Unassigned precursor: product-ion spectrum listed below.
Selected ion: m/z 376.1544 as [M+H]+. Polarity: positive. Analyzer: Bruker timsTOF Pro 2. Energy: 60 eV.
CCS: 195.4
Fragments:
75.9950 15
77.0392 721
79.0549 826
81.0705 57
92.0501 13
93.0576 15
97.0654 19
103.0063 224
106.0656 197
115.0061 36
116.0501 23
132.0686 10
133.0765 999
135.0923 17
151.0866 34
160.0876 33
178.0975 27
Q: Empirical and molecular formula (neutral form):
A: C18H22ClN5O2
Q: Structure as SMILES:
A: O=C(NC1CC(Cn2cc(Cl)cn2)CC1O)c1cnc2c(n1)CCCC2
